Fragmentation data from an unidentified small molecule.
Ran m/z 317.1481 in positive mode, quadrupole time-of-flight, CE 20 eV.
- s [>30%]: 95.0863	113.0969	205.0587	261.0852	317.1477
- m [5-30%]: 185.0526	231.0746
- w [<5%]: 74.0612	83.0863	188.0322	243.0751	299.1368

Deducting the [M+H]+ adduct from the precursor gives 317.1481 - 1.0073 = 316.1408 Da.
formula_candidates=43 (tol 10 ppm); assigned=C15H19F3N2O2; error=+3.0 ppm; rdbe=6
Product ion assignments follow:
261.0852 C11H12F3N2O2+, loss of C4H8
231.0746 C10H10F3N2O+, loss of C5H10O
205.0587 C8H8F3N2O+, loss of C7H12O
185.0526 C8H7F2N2O+, loss of C7H13FO
113.0969 C7H13O+, loss of C8H7F3N2O
95.0863 C7H11+, loss of C8H9F3N2O2
74.0612 C3H8NO+, loss of C12H12F3NO
These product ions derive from CC1(C)CC(NC(=O)Cc2cnccc2C(F)(F)F)CCO1, molecular formula C15H19F3N2O2.
